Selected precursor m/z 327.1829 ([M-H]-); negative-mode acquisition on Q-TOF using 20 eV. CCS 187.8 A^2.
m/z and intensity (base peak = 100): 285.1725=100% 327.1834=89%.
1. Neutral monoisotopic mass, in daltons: 328.1899
2. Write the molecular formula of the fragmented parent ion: C18H23N4O2-
3. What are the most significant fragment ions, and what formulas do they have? 285.1725 C16H21N4O-
4. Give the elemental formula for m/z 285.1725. C16H21N4O-
5. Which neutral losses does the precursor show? C2H2O (ketene) to 285.1725
6. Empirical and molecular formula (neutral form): C18H24N4O2
7. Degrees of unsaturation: 9
8. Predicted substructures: amide; benzene ring; imidazole
9. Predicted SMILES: CC(=O)NC(C(=O)NC(C)c1ccc(-n2ccnc2)cc1)C(C)C
